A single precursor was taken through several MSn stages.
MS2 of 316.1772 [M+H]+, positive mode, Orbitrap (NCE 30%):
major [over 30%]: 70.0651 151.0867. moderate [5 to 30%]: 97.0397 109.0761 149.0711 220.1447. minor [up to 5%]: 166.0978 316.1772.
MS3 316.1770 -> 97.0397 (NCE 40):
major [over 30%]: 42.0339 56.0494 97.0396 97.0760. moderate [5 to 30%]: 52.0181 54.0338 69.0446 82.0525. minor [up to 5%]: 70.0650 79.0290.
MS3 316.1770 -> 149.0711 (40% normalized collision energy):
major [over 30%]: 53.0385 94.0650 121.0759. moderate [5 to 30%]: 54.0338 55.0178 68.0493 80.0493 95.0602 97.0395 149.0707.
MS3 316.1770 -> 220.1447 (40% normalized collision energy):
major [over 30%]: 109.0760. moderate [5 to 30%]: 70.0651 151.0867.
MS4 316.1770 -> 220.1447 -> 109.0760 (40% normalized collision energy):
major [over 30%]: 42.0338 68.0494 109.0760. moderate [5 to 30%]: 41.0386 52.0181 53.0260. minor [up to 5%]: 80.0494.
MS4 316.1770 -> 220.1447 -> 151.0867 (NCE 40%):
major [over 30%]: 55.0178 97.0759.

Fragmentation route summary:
C16H22N5O2+ -(C12H17N3O)-> C4H5N2O+
C16H22N5O2+ -(C8H13N3O)-> C8H9N2O+
C16H22N5O2+ -(C4H4N2O)-> C12H18N3O+ -(C6H9NO)-> C6H9N2+
C16H22N5O2+ -(C4H4N2O)-> C12H18N3O+ -(C4H7N)-> C8H11N2O+
Q: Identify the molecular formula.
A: C16H21N5O2
Q: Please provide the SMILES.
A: Cc1n[nH]c(C)c1CCC(=O)N1CCC(Oc2cccnn2)C1
